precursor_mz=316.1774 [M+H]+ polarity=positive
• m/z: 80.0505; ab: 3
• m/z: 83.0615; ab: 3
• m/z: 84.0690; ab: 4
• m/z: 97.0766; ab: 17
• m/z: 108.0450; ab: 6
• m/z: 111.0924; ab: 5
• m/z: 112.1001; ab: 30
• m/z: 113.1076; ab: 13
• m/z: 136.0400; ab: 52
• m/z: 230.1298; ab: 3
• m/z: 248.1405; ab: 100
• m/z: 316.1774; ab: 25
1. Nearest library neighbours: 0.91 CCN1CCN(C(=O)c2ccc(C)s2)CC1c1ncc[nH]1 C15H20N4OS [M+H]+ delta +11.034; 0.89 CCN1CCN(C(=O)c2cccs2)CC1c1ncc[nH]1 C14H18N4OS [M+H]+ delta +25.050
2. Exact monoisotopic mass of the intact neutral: 315.1695
3. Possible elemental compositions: C8H23ClFN9O (+1.0 ppm), C13H22FN5O3 (-1.7 ppm), C16H21N5O2 (+1.9 ppm), C11H27FN3O4P (-7.0 ppm); 24 CHNOPSFCl formulas within 10 ppm
4. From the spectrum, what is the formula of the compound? C16H21N5O2
5. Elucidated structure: CCN1CCN(C(=O)c2ccc(C)[nH]c2=O)CC1c1ncc[nH]1
6. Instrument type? Bruker timsTOF Pro 2
7. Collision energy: stepped 20/40/60 eV
8. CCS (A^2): 172.3
